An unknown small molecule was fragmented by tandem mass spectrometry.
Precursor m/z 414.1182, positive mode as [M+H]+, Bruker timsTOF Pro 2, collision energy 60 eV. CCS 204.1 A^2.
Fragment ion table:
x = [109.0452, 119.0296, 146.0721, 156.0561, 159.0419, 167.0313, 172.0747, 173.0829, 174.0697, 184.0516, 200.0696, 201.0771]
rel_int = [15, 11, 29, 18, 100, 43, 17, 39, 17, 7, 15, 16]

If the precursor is [M+H]+, then M = 414.1182 - 1.0073 = 413.1109 Da.
Accurate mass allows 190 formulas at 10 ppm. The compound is C20H14F3N5O2 (+2.3 ppm, 15 rings plus double bonds).
Interpreting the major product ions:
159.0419 C8H6F3+, loss of C12H9N5O2
119.0296 C8H4F+, loss of C12H11F2N5O2
109.0452 C7H6F+, loss of C13H9F2N5O2
Our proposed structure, c1(-n2ncc3c(=O)[nH]cnc32)ccc(NC(=O)Cc2cccc(C(F)(F)F)c2)cc1, matches the formula C20H14F3N5O2.
